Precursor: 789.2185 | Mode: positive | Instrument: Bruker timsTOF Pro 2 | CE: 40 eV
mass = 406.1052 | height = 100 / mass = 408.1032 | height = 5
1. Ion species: [2M+Na]+
2. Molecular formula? C19H18ClN5O2
